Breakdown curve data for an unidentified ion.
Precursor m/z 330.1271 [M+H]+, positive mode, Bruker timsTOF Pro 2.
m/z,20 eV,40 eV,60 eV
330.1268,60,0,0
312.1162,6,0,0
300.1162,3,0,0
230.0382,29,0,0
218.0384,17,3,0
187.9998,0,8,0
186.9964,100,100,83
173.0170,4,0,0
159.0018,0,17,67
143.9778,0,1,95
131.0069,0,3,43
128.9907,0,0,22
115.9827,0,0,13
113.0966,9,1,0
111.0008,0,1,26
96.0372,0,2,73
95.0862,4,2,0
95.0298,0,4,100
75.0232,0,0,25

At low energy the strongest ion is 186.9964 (C8H5ClFO2+), but at high energy 95.0298 (C6H4F+) outgrows it.
FRAGMENTS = 230.0382 C10H10ClFNO2+, 218.0384 C9H10ClFNO2+, 186.9964 C8H5ClFO2+, 159.0018 C7H5ClFO+, 143.9778 C6H2ClFO+, 131.0069 C6H5ClF+, 128.9907 C6H3ClF+, 115.9827 C5H2ClF+
FORMULA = C16H21ClFNO3
SMILES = COc1cc(Cl)c(F)c(C(=O)N(C)CCC2CCOCC2)c1
